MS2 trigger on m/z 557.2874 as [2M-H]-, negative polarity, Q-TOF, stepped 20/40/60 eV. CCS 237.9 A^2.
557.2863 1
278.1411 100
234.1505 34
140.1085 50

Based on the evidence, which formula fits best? C15H21NO4. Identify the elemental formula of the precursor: C30H41N2O8-. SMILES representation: Cc1cc(CNC(=O)C2CCCC2(C)C)oc1C(=O)O. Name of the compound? 5-{[(2,2-dimethylcyclopentyl)formamido]methyl}-3-methylfuran-2-carboxylic acid.
